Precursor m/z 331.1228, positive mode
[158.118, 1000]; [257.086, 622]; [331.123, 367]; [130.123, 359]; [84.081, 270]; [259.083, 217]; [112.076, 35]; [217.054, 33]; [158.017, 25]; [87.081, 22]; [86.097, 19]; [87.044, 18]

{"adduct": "[M+H]+", "candidate_formulas": "C11H22O11 (-2.1 ppm), C15H20ClFN2O3 (+2.7 ppm), C11H19ClN8S (+4.0 ppm), C11H18F4N4OS (+5.4 ppm), C13H24F2O3S2 (+6.2 ppm); 66 CHNOPSFCl formulas within 10 ppm", "formula": "C15H20ClFN2O3", "groups": "ester, amide, tertiary amine, benzene ring, aryl fluoride, aryl chloride", "smiles": "CCOC(=O)C(C)(C)N(C)CC(=O)Nc1ccc(F)cc1Cl", "instrument": "Bruker timsTOF Pro 2", "collision_energy": "stepped 20/40/60 eV", "ccs": "178.7"}
